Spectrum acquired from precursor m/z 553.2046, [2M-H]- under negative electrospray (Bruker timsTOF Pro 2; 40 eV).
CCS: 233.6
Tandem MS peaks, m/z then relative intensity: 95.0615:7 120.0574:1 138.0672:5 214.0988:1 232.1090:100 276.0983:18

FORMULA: C13H15N3O4
SMILES: CCc1cc(C(=O)NCc2cc(C)c(C(=O)O)o2)n[nH]1
NAME: 5-{[(5-ethyl-1H-pyrazol-3-yl)formamido]methyl}-3-methylfuran-2-carboxylic acid
